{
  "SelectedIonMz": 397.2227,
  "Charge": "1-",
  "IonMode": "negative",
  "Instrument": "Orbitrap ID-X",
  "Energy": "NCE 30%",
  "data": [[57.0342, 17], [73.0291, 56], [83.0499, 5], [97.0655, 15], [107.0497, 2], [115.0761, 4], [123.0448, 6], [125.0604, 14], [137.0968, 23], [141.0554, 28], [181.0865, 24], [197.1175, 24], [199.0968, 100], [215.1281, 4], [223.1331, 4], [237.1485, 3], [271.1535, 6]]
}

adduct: [M-H]-
formula: C21H34O7
fragments: 199.0968 C10H15O4-; 141.0554 C7H9O3-; 73.0291 C3H5O2-
class: Dicarboxylic acids and derivatives
smiles: C1CC(C(C)C(=O)O)OC1CC(CC)OC(=O)C(C)C1CCC(CC(C)=O)O1
